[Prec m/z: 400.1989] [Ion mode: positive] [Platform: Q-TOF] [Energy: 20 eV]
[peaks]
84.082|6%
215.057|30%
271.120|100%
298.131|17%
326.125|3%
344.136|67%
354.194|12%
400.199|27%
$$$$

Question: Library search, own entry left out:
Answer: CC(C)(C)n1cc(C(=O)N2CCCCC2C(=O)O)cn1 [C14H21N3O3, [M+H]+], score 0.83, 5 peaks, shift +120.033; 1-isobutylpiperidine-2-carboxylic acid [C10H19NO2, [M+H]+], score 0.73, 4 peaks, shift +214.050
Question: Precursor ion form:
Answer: [M+H]+
Question: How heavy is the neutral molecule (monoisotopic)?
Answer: 399.1907
Question: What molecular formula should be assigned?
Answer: C20H25N5O4
Question: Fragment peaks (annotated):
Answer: 354.194 C19H24N5O2+; 344.136 C16H18N5O4+; 298.131 C15H16N5O2+; 271.120 C14H15N4O2+; 215.057 C10H7N4O2+
Question: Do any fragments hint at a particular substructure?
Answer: 84.082 = tetrahydropyridinium (piperidine type)
Question: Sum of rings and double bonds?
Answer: 11
Question: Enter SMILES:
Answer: CC(C)(C)n1cnc(C(=O)Nc2cccc(C(=O)N3CCCCC3C(=O)O)c2)n1
Question: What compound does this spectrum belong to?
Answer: 1-[3-(1-tert-butyl-1H-1,2,4-triazole-3-amido)benzoyl]piperidine-2-carboxylic acid
